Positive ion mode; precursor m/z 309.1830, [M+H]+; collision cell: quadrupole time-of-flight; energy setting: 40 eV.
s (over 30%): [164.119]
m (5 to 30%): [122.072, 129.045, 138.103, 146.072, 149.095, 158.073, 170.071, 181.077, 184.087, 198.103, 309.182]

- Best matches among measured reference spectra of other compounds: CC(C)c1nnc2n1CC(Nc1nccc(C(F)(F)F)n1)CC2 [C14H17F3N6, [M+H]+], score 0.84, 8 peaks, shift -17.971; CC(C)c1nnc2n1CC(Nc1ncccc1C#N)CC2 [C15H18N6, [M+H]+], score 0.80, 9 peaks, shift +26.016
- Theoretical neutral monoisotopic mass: 308.1749
- Write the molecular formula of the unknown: C17H20N6
- Main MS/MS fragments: 184.087 C11H10N3+; 164.119 C9H14N3+; 122.072 C6H8N3+
- Propose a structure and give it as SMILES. CC(C)c1nc2n(n1)CC(Nc1cnc3ccccc3n1)CC2
